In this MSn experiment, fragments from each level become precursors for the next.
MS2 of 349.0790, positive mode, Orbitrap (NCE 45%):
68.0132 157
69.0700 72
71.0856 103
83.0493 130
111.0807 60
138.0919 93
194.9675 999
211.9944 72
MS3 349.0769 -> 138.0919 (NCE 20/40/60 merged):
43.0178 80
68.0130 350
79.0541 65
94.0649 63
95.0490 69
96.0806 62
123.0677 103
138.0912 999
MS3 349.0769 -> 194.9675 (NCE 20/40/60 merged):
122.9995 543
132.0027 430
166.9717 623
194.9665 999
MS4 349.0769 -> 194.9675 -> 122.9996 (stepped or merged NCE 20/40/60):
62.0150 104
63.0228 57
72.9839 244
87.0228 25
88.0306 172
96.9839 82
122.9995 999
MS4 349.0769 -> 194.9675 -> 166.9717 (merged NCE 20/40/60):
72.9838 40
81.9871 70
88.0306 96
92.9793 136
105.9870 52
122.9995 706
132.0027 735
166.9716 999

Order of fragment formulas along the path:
C17H18ClN2O2S+ -(C9H6ClNOS)-> C8H12NO+
C17H18ClN2O2S+ -(C8H14N2O)-> C9H4ClOS+ -(CO)-> C8H4ClS+
Q: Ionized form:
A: [M+H]+
Q: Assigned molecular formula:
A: C17H17ClN2O2S
Q: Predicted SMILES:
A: CC1(C)CC(=O)CC(=NNC(=O)c2sc3ccccc3c2Cl)C1
Q: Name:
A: 3-Chloro-N'-[(1Z)-3,3-dimethyl-5-oxocyclohexylidene]-1-benzothiophene-2-carbohydrazide
